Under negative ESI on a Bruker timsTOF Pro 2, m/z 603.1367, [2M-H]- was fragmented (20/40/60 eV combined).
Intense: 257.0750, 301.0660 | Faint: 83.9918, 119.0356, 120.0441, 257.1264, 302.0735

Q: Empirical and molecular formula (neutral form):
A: C15H14N2O3S
Q: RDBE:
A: 10
Q: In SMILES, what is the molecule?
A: O=C(O)c1cccc(C(=O)NC(c2nccs2)C2CC2)c1
